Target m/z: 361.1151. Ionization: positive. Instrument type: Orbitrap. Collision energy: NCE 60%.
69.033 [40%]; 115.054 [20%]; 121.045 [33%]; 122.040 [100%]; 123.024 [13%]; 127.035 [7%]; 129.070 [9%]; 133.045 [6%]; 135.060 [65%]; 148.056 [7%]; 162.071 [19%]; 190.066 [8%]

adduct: [M+H]+
formula: C19H15F3N2O2
rdbe: 12
groups: amide, benzene ring, aryl fluoride
smiles: O=C(NCCc1coc(-c2ccc(F)cc2)n1)C(F)(F)c1ccccc1
